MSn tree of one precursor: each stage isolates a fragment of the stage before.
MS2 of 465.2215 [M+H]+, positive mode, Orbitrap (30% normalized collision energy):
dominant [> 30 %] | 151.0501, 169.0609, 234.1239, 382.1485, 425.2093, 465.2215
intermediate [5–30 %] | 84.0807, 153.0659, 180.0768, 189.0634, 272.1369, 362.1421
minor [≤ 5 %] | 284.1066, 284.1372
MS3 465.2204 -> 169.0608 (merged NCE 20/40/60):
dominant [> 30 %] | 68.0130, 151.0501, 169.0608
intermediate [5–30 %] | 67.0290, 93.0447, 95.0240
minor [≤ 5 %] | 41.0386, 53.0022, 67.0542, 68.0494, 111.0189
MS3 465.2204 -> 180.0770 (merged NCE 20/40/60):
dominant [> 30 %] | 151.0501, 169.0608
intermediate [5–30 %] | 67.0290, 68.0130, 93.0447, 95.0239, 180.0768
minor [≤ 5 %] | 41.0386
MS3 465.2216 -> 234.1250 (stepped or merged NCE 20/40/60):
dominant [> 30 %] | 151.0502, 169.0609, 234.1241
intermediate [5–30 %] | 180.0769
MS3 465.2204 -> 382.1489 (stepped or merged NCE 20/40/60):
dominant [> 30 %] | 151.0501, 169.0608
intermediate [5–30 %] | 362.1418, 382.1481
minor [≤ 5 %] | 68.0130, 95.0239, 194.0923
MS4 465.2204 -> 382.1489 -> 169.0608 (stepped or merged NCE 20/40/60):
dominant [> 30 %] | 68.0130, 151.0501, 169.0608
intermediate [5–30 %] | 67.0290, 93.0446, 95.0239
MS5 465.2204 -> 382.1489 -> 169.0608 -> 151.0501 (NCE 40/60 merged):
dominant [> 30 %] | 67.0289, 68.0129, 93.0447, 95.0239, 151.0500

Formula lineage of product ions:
C22H28F3N6O2+ -(C14H18F3N3)-> C8H10N3O2+
C22H28F3N6O2+ -(C10H12F3N3)-> C12H16N3O2+
formula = C22H27F3N6O2
smiles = O1CCCn2nc(C(=O)N3CCC(N4CCN(c5ccc(C(F)(F)F)cn5)CC4)CC3)cc21
